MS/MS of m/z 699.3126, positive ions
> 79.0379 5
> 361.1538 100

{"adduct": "[2M+Na]+", "formula": "C20H22N2O3", "smiles": "CC(=O)Nc1cccc(C(=O)N2CCC(c3ccc(O)cc3)CC2)c1", "instrument": "Bruker timsTOF Pro 2", "collision_energy": "20 eV", "ccs": "269.1"}
